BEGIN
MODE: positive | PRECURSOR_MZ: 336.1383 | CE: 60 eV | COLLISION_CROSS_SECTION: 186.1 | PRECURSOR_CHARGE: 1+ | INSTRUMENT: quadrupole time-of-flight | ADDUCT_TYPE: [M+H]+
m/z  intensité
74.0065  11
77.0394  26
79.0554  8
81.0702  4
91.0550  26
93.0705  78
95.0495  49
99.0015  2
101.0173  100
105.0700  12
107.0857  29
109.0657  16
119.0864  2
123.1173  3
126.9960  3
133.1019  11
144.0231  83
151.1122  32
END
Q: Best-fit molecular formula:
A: C16H21N3O3S
Q: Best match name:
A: 2-[2-(3-hydroxyadamantan-1-yl)acetamido]-1,3-thiazole-5-carboxamide
Q: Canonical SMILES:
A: NC(=O)c1cnc(NC(=O)CC23CC4CC(CC(O)(C4)C2)C3)s1
